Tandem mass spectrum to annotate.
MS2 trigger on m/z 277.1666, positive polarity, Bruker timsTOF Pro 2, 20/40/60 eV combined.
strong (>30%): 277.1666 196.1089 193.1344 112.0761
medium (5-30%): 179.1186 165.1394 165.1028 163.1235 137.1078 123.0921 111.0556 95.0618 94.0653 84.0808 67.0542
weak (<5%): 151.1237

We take [M+H]+, so the intact neutral weighs 277.1666 - 1.0073 = 276.1593 Da.
With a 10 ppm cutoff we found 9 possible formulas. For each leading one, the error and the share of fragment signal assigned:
C11H21FN4O3 -1.6 ppm, 43%
C14H20N4O2 +2.5 ppm, 98%
C12H25N2O3P -3.5 ppm, 41%
C11H24N4O2S -9.7 ppm, 41%
Chosen: C14H20N4O2. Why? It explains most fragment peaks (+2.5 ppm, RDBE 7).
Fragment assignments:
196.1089 C9H14N3O2+, loss of C5H7N
193.1344 C11H17N2O+, loss of C3H4N2O
112.0761 C6H10NO+, loss of C8H11N3O
111.0556 C5H7N2O+, loss of C9H14N2O
94.0653 C6H8N+, loss of C8H13N3O2
Product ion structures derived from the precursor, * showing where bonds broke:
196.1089 *CN1CC(C)OC(c2nnc(C)o2)C1
193.1344 *C1CN(CC2(C#N)CCC2)CC(C)O1
112.0761 *CN1CC(*)OC(C)C1
111.0556 *CC(*)c1nnc(C)o1
Taken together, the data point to Cc1nnc(C2CN(CC3(C#N)CCC3)CC(C)O2)o1 (C14H20N4O2).
